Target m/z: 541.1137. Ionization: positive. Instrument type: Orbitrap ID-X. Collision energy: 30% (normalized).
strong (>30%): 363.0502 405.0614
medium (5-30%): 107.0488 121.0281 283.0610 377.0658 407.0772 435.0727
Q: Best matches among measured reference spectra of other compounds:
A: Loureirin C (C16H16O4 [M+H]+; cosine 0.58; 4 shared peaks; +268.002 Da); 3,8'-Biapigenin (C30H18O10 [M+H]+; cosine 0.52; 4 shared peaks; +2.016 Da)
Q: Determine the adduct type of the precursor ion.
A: [M+H-H2O]+
Q: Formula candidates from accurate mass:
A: C18H25F2N4O12P (-0.9 ppm), C30H22O11 (+1.4 ppm), C17H26F4N2O12S (+4.9 ppm); 397 CHNOPSFCl formulas within 5 ppm
Q: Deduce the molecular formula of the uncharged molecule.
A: C30H22O11
Q: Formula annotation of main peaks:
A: 405.0614 C22H13O8+; 363.0502 C20H11O7+; 121.0281 C7H5O2+
Q: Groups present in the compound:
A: ketone, phenol, alcohol, benzene ring
Q: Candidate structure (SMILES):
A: O=C1c2c(O)cc(O)cc2OC12c1c(cc(O)c3c1OC(c1ccc(O)cc1)C(O)C3)OC2(O)c1ccc(O)cc1
